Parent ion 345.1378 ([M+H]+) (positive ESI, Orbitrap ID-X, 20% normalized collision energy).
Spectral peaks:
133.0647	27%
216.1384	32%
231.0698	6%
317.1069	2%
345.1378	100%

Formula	C17H20N4O2S
Smiles	CCOC(=O)C(CC)Sc1nnc(-c2c[nH]c3ccccc23)n1C
